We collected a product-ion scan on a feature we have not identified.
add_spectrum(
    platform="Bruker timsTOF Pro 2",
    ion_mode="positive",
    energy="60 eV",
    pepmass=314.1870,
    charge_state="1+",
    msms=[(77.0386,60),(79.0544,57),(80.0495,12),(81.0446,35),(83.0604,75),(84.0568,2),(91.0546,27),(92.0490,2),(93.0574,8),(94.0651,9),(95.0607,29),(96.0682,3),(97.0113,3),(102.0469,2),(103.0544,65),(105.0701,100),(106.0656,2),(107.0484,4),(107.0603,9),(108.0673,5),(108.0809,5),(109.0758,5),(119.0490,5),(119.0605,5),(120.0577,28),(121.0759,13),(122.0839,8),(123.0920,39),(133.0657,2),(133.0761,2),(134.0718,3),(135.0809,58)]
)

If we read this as [M+H]+, the neutral should be 314.1870 - 1.0073 = 313.1797 Da.
There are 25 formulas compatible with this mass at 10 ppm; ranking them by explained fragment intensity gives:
C15H27N3O2S -8.5 ppm, 100%
C15H24FN3O3 -1.4 ppm, 99%
C18H23N3O2 +2.2 ppm, 99%
C13H24ClN7 +5.0 ppm, 99%
C18H23N3O2 or C15H27N3O2S? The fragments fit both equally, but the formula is C18H23N3O2 (+2.2 ppm, RDBE 9).
Breaking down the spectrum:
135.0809 C9H11O+, loss of C9H13N3O
123.0920 C7H11N2+, loss of C11H13NO2
105.0701 C8H9+, loss of C10H15N3O2
103.0544 C8H7+, loss of C10H17N3O2
83.0604 C4H7N2+, loss of C14H17NO2
79.0544 C6H7+, loss of C12H17N3O2
77.0386 C6H5+, loss of C12H19N3O2; phenyl
Suggested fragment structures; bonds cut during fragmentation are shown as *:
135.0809 *C(C)c1cccc(OC)c1
105.0701 *c1cccc(C(*)C)c1
103.0544 *c1cccc(C(*)C)c1
83.0604 *Cc1cn[nH]c1*
In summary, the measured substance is COc1cccc(C(C)C(=O)N2Cc3cn[nH]c3C(C)(C)C2)c1, of composition C18H23N3O2.
Isomeric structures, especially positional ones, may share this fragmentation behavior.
